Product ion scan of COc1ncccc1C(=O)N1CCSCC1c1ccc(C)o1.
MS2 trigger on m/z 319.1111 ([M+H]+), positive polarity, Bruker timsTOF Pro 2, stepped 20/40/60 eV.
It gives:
"mass","rel_int","annotation"
"75.027","6","C3H7S+"
"78.035","17","C5H4N+"
"80.050","5","C5H6N+"
"94.029","3","C5H4NO+"
"106.030","4","C6H4NO+"
"107.050","16","C7H7O+"
"108.045","6","C6H6NO+"
"111.027","9","C6H7S+"
"122.024","16","C6H4NO2+"
"135.056","11","C7H7N2O+"
"136.040","100","C7H6NO2+"
"139.022","8","C7H7OS+"
"165.066","5","C8H9N2O2+"
"167.053","4","C9H11OS+"
"179.082","15","C9H11N2O2+"
"198.096","14",""
"211.054","38","C9H11N2O2S+"
"319.112","12","C16H19N2O3S+"
Ion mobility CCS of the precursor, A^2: 170.6
